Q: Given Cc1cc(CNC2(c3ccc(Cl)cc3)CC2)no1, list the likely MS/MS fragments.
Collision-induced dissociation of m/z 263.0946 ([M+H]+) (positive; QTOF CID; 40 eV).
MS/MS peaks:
115.0547 : 77 (C9H7+), 116.0625 : 100 (C9H8+), 125.0160 : 46 (C7H6Cl+), 131.0730 : 7 (C9H9N+), 132.0814 : 15 (C9H10N+), 151.0313 : 18 (C9H8Cl+), 166.0428 : 39 (C9H9ClN+), 180.0587 : 7 (C10H11ClN+)
